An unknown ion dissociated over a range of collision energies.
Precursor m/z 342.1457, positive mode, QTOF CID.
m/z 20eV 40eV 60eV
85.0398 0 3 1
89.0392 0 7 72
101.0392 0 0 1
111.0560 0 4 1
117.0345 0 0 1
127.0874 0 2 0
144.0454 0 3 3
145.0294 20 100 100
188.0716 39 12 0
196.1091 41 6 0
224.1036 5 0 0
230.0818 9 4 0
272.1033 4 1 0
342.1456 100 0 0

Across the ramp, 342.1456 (C18H20N3O4+) is the base peak at the low end and 145.0294 (C9H5O2+) at the high end.
{"adduct": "[M+H]+", "fragments": "196.1091 C9H14N3O2+; 188.0716 C11H10NO2+; 145.0294 C9H5O2+; 89.0392 C7H5+", "formula": "C18H19N3O4", "smiles": "CC(C)c1nnc(C2CN(C(=O)c3cc4ccccc4o3)CCO2)o1"}
